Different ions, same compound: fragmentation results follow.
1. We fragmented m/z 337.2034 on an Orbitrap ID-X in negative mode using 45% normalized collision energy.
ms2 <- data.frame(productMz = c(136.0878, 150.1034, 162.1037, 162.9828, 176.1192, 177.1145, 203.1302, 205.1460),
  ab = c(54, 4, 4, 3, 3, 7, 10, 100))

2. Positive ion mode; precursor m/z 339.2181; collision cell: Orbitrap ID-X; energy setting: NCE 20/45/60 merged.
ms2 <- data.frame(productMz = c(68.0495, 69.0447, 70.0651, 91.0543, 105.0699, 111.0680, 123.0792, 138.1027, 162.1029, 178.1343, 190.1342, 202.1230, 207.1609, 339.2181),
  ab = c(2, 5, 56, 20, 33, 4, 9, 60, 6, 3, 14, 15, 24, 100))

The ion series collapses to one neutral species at 338.2107 from 337.2034 as [M-H]-, 338.2108 from 339.2181 as [M+H]+.
{"formula": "C20H26N4O", "fragments": "from the [M-H]- precursor, 205.1460 C11H17N4-; 203.1302 C11H15N4-; 177.1145 C9H13N4-; 150.1034 C8H12N3-; 136.0878 C7H10N3-", "smiles": "CC(C)c1nccc(NC2CCN(C(=O)CCc3ccccc3)C2)n1"}
